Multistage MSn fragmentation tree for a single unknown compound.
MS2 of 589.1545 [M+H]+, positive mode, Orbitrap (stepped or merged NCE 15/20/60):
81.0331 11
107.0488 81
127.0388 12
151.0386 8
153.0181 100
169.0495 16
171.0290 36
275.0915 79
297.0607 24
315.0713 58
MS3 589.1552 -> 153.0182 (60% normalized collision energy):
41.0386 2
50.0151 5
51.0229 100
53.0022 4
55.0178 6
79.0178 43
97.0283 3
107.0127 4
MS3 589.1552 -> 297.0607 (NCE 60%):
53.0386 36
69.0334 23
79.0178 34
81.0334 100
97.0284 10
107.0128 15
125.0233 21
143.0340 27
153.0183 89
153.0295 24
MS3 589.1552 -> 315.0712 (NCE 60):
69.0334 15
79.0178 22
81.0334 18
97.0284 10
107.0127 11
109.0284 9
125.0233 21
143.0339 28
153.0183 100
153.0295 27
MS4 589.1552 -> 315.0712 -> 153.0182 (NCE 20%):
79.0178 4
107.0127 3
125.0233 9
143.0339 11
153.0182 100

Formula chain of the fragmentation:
C28H29O14+ -(C21H24O10)-> C7H5O4+
C28H29O14+ -(C15H16O6)-> C13H13O8+
C28H29O14+ -(C15H14O5)-> C13H15O9+ -(C6H10O5)-> C7H5O4+
- Neutral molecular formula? C28H28O14
- Assigned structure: C1(O)C(O)C(COC(=O)c2cc(O)c(O)c(O)c2)OC(Oc2cc(O)c(C(=O)CCc3ccc(O)cc3)c(O)c2)C1O
